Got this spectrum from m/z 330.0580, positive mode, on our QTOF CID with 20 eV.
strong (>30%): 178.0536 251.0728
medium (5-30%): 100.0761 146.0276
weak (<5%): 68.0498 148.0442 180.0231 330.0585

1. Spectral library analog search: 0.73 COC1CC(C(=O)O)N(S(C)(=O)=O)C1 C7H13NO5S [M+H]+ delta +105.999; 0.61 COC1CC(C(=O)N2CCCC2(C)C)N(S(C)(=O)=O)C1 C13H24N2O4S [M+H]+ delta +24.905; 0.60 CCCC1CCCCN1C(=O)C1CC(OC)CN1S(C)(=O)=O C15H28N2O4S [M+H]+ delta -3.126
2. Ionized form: [M+H]+
3. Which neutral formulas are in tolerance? C12H15N3O4S2 (+1.0 ppm), C11H17ClFNO5S (+2.2 ppm), C7H15F4N3O3S2 (+4.9 ppm); 85 CHNOPSFCl formulas within 10 ppm
4. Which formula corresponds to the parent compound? C12H15N3O4S2
5. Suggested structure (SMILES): C1C(OC)CC(c2nc(-c3cccs3)no2)N1S(C)(=O)=O
6. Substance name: 5-[(2R,4S)-1-methanesulfonyl-4-methoxypyrrolidin-2-yl]-3-(thiophen-2-yl)-1,2,4-oxadiazole
